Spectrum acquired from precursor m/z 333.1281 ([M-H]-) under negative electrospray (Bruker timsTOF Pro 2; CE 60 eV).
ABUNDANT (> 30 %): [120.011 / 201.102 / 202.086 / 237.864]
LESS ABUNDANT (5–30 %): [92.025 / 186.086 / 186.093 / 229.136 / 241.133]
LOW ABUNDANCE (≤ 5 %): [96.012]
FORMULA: C17H22N2O3S
SMILES: C=CCNS(=O)(=O)c1ccc(C(=O)N2CCC3(CCC3)C2)cc1
